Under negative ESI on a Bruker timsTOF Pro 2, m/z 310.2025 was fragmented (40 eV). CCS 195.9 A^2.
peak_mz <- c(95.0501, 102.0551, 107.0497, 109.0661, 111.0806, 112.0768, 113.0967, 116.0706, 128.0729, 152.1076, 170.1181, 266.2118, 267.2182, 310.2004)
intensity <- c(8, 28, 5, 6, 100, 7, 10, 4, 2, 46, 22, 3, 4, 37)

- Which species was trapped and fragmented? [M-H]-
- Formula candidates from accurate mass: C17H29NO4 (+0.4 ppm), C15H26FN5O (-7.6 ppm), C15H28F3NO2 (+8.2 ppm); 13 CHNOPSFCl formulas within 10 ppm
- Which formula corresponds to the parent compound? C17H29NO4
- Assign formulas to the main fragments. 170.1181 C9H16NO2-, 152.1076 C9H14NO-, 113.0967 C7H13O-, 112.0768 C6H10NO-, 111.0806 C7H11O-, 109.0661 C7H9O-, 102.0551 C4H8NO2-, 95.0501 C6H7O-
- Report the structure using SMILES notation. CCC(OC1CCCC(C)C1)C(=O)N1CCC(C(=O)O)CC1
